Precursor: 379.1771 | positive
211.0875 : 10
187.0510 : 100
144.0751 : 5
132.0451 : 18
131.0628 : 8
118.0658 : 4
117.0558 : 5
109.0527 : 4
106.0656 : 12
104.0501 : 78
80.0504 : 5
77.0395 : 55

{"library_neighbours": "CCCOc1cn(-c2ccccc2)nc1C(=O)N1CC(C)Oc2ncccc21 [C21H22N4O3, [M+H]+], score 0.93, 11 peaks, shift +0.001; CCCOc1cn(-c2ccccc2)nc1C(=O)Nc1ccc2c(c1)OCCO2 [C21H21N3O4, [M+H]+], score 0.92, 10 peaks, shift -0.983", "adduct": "[M+H]+", "formula": "C21H22N4O3", "smiles": "c1c(OCCC)c(C(=O)N2CCOc3ncc(C)cc32)nn1-c1ccccc1", "instrument": "Bruker timsTOF Pro 2", "collision_energy": "60 eV", "ccs": "199.1"}
